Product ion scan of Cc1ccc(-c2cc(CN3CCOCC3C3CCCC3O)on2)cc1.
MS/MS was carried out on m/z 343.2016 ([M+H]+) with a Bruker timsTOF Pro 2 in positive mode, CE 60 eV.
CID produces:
67.054	15	C5H7+
70.065	18	C4H8N+
91.054	84	C7H7+
98.060	69	C5H8NO+
100.076	100	C5H10NO+
118.066	31	C8H8N+
144.081	37	C10H10N+
171.093	15	C11H11N2+
Ion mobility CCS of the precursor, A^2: 188.2
